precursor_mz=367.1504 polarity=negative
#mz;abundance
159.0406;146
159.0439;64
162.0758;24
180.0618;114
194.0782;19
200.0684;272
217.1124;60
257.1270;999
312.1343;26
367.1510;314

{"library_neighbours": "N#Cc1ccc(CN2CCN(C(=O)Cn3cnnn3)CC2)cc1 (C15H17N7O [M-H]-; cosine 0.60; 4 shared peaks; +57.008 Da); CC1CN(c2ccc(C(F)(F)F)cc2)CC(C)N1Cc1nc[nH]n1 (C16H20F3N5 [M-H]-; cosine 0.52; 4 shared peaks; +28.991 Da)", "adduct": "[M-H]-", "formula": "C16H19F3N6O", "fragments": "257.1270 C13H16F3N2-, 200.0684 C10H9F3N-, 180.0618 C10H8F2N-", "rdbe": "9", "smiles": "Cc1cc(C(F)(F)F)ccc1CN1CCN(C(=O)Cn2cnnn2)CC1", "instrument": "Bruker timsTOF Pro 2", "collision_energy": "stepped 20/40/60 eV", "ccs": "193.0"}
